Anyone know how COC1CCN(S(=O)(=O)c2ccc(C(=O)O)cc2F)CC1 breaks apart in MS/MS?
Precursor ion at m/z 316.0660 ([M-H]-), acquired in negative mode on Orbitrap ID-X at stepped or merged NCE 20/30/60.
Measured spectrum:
DOMINANT (> 30 %):
270.0798
INTERMEDIATE (5–30 %):
63.9619 / 64.9698 / 75.0235 / 94.0219 / 138.9854 / 157.9838 / 178.0538 / 252.0694 / 316.0656
MINOR (≤ 5 %):
49.0079 / 94.9956 / 109.0090 / 158.9916 / 220.0433 / 240.0495 / 272.0760
